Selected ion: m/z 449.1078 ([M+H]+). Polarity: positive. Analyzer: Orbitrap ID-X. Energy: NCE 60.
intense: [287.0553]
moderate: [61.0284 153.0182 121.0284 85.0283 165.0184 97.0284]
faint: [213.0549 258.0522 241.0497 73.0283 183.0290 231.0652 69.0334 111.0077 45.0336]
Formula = C21H20O11
Np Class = Shikimates and Phenylpropanoids > Flavonoids > Flavonols
Smiles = c1c(O)cc(O)c2c(=O)c(OC3OC(CO)C(O)C(O)C3O)c(-c3ccc(O)cc3)oc12
Reported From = Camellia sinensis, Phaseolus vulgaris, Ginkgo biloba, Humulus lupulus and 533 more
